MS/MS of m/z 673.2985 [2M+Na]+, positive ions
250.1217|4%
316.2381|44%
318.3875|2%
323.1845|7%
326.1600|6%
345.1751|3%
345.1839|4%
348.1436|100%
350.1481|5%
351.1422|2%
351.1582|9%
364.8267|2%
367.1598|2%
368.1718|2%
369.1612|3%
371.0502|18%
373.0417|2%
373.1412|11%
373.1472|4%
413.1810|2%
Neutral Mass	325.1539
Formula	C17H19N5O2
Fragments	348.1436 C17H19N5NaO2+
Rdbe	11
Smiles	c1cc(C(=O)N2CCCC(c3noc(CC)n3)C2)nc(C)c1C#N
Instrument	Bruker timsTOF Pro 2
Collision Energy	40 eV
Ccs	255.9
